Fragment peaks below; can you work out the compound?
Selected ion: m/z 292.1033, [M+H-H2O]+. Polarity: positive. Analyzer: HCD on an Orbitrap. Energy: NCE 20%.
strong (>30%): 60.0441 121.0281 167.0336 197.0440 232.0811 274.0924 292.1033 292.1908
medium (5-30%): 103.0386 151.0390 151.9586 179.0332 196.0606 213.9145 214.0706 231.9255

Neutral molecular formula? C11H19NO9. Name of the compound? N-acetylneuraminic acid. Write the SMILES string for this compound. CC(=O)NC1C(O)CC(O)(C(=O)O)OC1C(O)C(O)CO.
